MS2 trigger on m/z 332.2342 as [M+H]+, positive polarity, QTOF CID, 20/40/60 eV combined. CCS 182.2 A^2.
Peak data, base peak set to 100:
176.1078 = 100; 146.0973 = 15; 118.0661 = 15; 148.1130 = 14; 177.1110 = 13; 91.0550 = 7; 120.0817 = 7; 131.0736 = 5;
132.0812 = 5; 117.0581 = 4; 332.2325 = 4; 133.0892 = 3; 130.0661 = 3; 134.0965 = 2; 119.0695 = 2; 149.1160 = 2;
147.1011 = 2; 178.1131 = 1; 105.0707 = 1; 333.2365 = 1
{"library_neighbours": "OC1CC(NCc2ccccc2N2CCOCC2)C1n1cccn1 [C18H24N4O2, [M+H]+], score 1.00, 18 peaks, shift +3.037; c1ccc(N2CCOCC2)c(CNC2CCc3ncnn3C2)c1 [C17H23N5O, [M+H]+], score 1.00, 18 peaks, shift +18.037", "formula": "C19H29N3O2", "fragments": "176.1078 C11H14NO+, 148.1130 C10H14N+, 146.0973 C10H12N+, 132.0812 C9H10N+, 131.0736 C9H9N+, 120.0817 C8H10N+, 118.0661 C8H8N+, 91.0550 C7H7+", "groups": "secondary amine; tertiary amine; aniline nitrogen; benzene ring; morpholine", "smiles": "c1ccc(N2CCOCC2)c(CNCC2CN(C3CC3)CCO2)c1"}
